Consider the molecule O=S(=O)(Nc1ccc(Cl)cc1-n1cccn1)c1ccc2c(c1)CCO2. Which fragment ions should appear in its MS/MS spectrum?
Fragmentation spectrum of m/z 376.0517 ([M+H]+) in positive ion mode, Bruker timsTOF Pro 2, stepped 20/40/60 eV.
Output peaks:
<p m="376.0523" h="91.9"/>, <p m="194.0366" h="21.3"/>, <p m="193.0407" h="100.0"/>, <p m="192.0332" h="36.7"/>, <p m="166.0300" h="22.1"/>, <p m="158.0720" h="32.3"/>, <p m="131.0610" h="34.5"/>
